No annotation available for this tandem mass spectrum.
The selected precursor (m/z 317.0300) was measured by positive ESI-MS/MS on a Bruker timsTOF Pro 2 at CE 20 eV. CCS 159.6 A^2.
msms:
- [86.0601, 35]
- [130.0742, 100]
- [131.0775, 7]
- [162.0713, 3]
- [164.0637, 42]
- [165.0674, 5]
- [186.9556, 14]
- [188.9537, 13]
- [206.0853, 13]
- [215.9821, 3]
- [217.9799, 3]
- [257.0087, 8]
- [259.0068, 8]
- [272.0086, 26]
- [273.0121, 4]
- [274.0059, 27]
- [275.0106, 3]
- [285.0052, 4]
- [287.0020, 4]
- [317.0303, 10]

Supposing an [M+H-CH3OH]+ ion, M works out to 317.0300 + 31.0189 = 348.0489 Da.
The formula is C13H18BrFN2O3 (+1.3 ppm, RDBE 5).
Product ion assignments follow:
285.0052 C11H11BrFN2O+, loss of methanol (CH4O)
272.0086 C11H12BrFNO+, loss of formamide (or NH3 + CO) (CH3NO)
257.0087 C10H11BrFN2+, loss of C2H4O2
206.0853 C11H11FN2O+, loss of CH4BrO
186.9556 C7H5BrF+, loss of C5H10N2O2
162.0713 C10H9FN+, loss of C2H6BrNO2
130.0742 C5H10N2O2+, loss of C7H5BrF
86.0601 C4H8NO+, loss of C8H7BrFNO
Suggested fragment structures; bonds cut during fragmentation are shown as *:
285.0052 *C(*)CN(CC(N)=O)Cc1cc(Br)ccc1F
186.9556 *Cc1cc(Br)ccc1F
What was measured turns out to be COC(CN(CC(N)=O)Cc1cc(Br)ccc1F)OC, i.e. C13H18BrFN2O3.
